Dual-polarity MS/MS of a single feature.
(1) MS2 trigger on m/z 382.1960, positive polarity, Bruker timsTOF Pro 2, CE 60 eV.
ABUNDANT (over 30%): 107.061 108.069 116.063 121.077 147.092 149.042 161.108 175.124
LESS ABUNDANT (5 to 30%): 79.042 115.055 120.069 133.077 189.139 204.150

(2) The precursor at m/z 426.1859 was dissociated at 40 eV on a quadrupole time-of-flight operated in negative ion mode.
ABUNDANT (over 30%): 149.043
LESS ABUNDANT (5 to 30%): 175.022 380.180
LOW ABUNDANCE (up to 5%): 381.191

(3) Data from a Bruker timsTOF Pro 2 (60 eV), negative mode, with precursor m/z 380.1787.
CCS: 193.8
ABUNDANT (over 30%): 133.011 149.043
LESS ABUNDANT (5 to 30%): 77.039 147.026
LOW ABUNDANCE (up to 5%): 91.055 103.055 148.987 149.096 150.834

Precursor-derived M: 381.1887 from 382.1960 as [M+H]+; 381.1877 from 426.1859 as [M+HCOO]-; 381.1860 from 380.1787 as [M-H]-.
Formula	C22H27N3OS
Fragments	from the [M-H]- precursor, 149.043 C9H9S-, 147.026 C9H7S-, 133.011 C8H5S-, 91.055 C7H7-, 77.039 C6H5-
Smiles	O=C(NCCC1CCN(c2ccncc2)CC1)C1CCSc2ccccc21
